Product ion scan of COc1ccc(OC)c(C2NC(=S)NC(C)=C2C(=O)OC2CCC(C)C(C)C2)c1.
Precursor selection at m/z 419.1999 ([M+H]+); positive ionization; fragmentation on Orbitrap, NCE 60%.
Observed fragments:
69.070 (int. 54) 71.990 (int. 18) 137.060 (int. 17) 171.022 (int. 33) 173.084 (int. 63) 174.068 (int. 19) 176.047 (int. 100) 191.070 (int. 42) 204.102 (int. 49) 215.070 (int. 83) 232.097 (int. 23) 233.081 (int. 16).
